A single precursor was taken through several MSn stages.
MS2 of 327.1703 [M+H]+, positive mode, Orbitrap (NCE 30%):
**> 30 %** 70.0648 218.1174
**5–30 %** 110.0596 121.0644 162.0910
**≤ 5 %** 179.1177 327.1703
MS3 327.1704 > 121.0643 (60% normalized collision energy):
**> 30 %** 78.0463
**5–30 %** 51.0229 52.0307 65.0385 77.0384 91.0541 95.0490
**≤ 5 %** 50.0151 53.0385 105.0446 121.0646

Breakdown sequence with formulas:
C19H23N2O3+ -(C11H14N2O2)-> C8H9O+
Formula: C19H22N2O3
Smiles: COc1ccc(CC(=O)N2CCC(Oc3ccc(C)cn3)C2)cc1
